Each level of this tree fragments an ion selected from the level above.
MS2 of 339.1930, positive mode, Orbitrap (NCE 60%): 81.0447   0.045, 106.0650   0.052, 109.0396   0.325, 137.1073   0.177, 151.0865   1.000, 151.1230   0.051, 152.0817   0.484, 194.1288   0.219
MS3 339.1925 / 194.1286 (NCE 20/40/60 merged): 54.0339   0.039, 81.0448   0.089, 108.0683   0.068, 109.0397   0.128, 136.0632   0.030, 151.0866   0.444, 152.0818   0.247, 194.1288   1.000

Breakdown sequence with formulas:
C18H23N6O+, minus C8H7N3 gives C10H16N3O+
Name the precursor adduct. [M+H]+
Which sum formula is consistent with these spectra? C18H22N6O
SMILES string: CC(C)c1cc(C(=O)NCCn2cc(-c3ccccc3)nn2)n(C)n1
